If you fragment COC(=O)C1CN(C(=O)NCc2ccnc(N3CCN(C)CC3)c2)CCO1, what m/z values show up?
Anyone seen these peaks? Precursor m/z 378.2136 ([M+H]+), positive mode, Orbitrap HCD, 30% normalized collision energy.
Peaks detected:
72.081=100 C4H10N+ / 159.092=4 C10H11N2+ / 176.082=7 C9H10N3O+ / 202.098=18 C11H12N3O+ / 204.113=8 C11H14N3O+ / 333.156=19 C16H21N4O4+ / 335.171=7 C16H23N4O4+ / 378.213=8 C18H28N5O4+
